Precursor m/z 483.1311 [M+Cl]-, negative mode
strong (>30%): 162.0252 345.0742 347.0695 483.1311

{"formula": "C23H23F3N2O4", "rdbe": "12", "smiles": "C1CN(C(=O)c2ccccc2C(F)(F)F)CCC1(C)C(=O)NCc1ccc2c(c1)OCO2", "name": "N-[(2H-1,3-BENZODIOXOL-5-YL)METHYL]-4-METHYL-1-[2-(TRIFLUOROMETHYL)BENZOYL]PIPERIDINE-4-CARBOXAMIDE", "instrument": "Orbitrap ID-X", "collision_energy": "NCE 15/20/60 merged"}
